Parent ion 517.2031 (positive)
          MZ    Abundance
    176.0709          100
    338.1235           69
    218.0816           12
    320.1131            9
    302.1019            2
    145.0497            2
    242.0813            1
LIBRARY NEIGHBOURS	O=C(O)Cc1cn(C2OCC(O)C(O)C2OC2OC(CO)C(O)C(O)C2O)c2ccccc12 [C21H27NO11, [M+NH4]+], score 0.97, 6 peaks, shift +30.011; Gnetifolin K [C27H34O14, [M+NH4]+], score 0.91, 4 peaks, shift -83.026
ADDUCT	[M+NH4]+
FORMULA	C22H29NO12
CLASS	1-pyranosylindoles
SMILES	O=C(O)Cc1cn(C2OC(CO)C(O)C(O)C2OC2OC(CO)C(O)C(O)C2O)c2ccccc12
INSTRUMENT	Orbitrap ID-X
COLLISION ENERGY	NCE 15%
